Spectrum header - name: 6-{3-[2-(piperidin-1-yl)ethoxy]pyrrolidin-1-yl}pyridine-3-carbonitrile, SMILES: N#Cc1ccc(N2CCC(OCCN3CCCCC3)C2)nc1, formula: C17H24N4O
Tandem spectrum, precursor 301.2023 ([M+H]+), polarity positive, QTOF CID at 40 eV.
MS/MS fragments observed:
84.0815=7 <C5H10N+>
103.0296=11 <C6H3N2+>
110.0969=2 <C7H12N+>
112.1126=100 <C7H14N+>
130.0403=6 <C7H4N3+>
130.1230=3 <C7H16NO+>
144.0561=4 <C8H6N3+>
157.0640=9
170.0717=5 <C10H8N3+>
172.0874=57 <C10H10N3+>
188.0827=3 <C10H10N3O+>
301.2036=3 <C17H25N4O+>
